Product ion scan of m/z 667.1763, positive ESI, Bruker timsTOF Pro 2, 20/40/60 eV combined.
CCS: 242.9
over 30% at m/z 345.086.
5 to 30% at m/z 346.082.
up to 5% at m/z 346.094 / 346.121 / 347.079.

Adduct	[2M+Na]+
Formula	C16H16F2N2OS
Rdbe	9
